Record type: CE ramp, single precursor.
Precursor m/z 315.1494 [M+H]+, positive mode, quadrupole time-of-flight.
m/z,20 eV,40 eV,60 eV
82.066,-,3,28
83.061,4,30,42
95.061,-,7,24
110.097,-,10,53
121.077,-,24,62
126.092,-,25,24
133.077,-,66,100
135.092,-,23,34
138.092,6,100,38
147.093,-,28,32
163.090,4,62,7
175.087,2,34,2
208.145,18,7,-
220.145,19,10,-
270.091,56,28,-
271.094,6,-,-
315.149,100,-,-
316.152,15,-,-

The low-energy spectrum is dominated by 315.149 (C13H23N4O3S+), the high-energy spectrum by 133.077 (C8H9N2+).
fragments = 270.091 C11H16N3O3S+; 220.145 C12H18N3O+; 208.145 C11H18N3O+; 175.087 C10H11N2O+; 163.090 C6H15N2OS+; 147.093 C9H11N2+; 138.092 C8H12NO+; 135.092 C8H11N2+
formula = C13H22N4O3S
smiles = CCN1C(=O)CCC(CNS(C)(=O)=O)C1c1nccn1C
